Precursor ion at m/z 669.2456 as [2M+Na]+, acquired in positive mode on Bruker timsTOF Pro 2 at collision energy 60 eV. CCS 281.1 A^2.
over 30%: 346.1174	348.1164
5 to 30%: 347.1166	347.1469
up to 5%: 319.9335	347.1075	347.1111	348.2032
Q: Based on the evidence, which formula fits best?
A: C17H22ClNO3
Q: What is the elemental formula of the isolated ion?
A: C34H44Cl2N2NaO6+
Q: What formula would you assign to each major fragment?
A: 346.1174 C17H22ClNNaO3+
Q: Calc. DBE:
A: 7
